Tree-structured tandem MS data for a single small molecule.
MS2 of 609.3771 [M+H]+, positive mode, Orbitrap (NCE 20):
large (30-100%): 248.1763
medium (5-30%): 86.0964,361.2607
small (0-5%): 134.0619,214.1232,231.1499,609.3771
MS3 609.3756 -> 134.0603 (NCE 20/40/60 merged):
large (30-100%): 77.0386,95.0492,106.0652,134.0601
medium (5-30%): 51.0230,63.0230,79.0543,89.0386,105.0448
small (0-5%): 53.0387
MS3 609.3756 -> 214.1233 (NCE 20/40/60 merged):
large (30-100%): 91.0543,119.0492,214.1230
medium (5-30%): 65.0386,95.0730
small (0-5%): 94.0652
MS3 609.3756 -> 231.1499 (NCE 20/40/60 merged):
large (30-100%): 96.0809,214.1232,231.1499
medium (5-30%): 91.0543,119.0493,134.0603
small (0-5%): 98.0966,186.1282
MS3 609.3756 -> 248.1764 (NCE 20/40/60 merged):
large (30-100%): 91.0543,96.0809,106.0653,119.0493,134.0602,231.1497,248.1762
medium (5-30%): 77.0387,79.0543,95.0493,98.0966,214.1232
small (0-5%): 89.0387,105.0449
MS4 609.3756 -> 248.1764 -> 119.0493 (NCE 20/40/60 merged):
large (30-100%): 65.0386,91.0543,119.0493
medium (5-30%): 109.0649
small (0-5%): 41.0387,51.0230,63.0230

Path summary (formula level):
C33H49N6O5+ -(C25H41N5O4)-> C8H8NO+
C33H49N6O5+ -(C19H33N5O4)-> C14H16NO+
C33H49N6O5+ -(C19H30N4O4)-> C14H19N2O+
C33H49N6O5+ -(C19H27N3O4)-> C14H22N3O+ -(C6H15N3)-> C8H7O+
Formula:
C33H48N6O5
Best-matching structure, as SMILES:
CCC(C)C(NC(=O)C(CC1CCCCC1)NC(=O)c1ccno1)C(=O)NCc1cccc(C(=O)N2CCC(CN)CC2)c1
